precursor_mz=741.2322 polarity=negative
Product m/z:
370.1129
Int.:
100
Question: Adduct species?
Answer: [2M-H]-
Question: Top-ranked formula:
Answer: C17H22FNO5S
Question: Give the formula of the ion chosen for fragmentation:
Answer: C34H43F2N2O10S2-
Question: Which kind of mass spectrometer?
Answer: Bruker timsTOF Pro 2
Question: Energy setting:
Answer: 20 eV
Question: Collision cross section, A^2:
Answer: 267.9
